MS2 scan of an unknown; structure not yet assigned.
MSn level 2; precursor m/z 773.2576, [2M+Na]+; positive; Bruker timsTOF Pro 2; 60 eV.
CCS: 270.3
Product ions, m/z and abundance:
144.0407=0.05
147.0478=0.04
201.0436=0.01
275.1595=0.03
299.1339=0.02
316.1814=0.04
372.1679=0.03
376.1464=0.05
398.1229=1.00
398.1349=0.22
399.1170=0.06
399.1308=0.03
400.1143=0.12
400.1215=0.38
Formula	C19H22ClN3O3
Groups	amide, aniline nitrogen, benzene ring, morpholine, aryl chloride
Smiles	O=C(NCC1CN(c2ccc(Cl)cc2)CCO1)c1onc2c1CCCC2
